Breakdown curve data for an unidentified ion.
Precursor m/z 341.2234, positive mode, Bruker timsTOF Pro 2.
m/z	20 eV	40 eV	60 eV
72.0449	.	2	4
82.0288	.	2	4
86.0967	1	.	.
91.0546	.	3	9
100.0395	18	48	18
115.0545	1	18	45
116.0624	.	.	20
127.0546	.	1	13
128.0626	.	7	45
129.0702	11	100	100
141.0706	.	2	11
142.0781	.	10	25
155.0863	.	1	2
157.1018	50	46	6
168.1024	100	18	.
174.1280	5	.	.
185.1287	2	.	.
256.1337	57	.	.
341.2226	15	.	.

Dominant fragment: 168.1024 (C9H14NO2+) at low energy, 129.0702 (C10H9+) at high energy.
Which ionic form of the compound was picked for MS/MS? [M+H]+. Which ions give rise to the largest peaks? 256.1337 C16H18NO2+; 168.1024 C9H14NO2+; 157.1018 C12H13+; 142.0781 C11H10+; 141.0706 C11H9+; 129.0702 C10H9+; 128.0626 C10H8+; 127.0546 C10H7+. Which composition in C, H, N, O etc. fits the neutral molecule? C21H28N2O2. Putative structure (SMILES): O=C(CCC(=O)NC1CCCC1)NCC1C2CCc3ccccc3C21.
